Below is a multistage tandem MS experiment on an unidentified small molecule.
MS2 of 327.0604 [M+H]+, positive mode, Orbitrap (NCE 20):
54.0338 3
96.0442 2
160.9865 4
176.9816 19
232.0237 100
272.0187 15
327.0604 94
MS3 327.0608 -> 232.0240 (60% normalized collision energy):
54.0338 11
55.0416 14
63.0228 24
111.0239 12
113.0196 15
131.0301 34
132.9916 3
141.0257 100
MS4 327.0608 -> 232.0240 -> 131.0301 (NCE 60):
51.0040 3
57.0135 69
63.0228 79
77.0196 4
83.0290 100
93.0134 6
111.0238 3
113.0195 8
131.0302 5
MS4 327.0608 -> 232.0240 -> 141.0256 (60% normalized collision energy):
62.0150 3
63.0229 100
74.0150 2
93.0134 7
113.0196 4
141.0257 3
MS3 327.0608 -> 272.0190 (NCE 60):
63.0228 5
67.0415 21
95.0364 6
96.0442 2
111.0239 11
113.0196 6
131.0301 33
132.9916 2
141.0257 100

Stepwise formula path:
C14H13F2N2O3S+ -(C5H5NO)-> C9H8F2NO2S+
Composition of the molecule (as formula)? C14H12F2N2O3S. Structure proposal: c1cnccc1OC1CN(S(=O)(=O)c2cc(F)cc(F)c2)C1.
